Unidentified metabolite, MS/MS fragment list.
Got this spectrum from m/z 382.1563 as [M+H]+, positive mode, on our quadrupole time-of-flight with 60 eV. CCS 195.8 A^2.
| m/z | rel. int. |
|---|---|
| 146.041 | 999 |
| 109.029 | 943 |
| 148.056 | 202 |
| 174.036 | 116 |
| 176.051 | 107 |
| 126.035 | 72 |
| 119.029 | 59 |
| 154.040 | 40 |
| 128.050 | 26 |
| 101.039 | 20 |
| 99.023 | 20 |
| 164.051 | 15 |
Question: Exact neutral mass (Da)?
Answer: 381.1489
Question: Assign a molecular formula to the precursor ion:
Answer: C21H21FN3O3+
Question: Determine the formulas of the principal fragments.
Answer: 176.051 C10H7FNO+, 174.036 C10H5FNO+, 148.056 C9H7FN+, 146.041 C9H5FN+, 109.029 C6H5O2+
Question: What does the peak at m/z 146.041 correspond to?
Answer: C9H5FN+
Question: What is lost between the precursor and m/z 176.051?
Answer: C11H14N2O2
Question: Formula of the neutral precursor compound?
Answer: C21H20FN3O3
Question: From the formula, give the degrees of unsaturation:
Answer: 13
Question: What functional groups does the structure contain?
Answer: amide, benzene ring, pyridine, piperidine, furan, aryl fluoride
Question: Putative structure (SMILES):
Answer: Cc1occc1C(=O)NC1CCN(C(=O)c2cnc3ccc(F)cc3c2)CC1
